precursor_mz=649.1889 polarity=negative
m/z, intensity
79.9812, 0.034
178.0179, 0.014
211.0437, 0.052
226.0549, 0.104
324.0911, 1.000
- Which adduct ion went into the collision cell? [2M-H]-
- Top-ranked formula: C15H19NO5S
- Formula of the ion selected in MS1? C30H37N2O10S2-
- Annotate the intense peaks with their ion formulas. 324.0911 C15H18NO5S-; 226.0549 C10H12NO3S-; 211.0437 C10H11O3S-; 79.9812 H2NO2S-
- Structural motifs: carboxylic acid, sulfonamide, benzene ring
- Molecular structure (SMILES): O=C(O)C1CC(NS(=O)(=O)CCc2ccc3c(c2)CCO3)C1
- Identity: 3-[2-(2,3-dihydro-1-benzofuran-5-yl)ethanesulfonamido]cyclobutane-1-carboxylic acid
- Which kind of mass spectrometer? Bruker timsTOF Pro 2
- Collision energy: 40 eV
- CCS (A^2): 238.0
